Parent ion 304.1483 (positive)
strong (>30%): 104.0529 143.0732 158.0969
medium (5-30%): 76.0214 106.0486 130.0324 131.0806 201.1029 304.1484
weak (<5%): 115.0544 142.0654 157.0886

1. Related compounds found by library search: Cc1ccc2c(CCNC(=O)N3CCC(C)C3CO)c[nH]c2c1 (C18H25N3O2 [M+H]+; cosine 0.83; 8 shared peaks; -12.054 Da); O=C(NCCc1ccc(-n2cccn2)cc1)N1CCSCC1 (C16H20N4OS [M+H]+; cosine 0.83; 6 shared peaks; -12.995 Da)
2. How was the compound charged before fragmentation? [M+H]+
3. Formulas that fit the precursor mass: C16H21N3OS (+1.6 ppm), C12H21N3O6 (-6.6 ppm), C8H17F4N7O (-6.8 ppm); 28 CHNOPSFCl formulas within 10 ppm
4. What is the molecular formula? C16H21N3OS
5. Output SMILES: C(Cc1c[nH]c2cccc(C)c12)NC(=O)N1CCSCC1
6. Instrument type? Bruker timsTOF Pro 2
7. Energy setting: stepped 20/40/60 eV
8. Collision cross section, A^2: 166.1
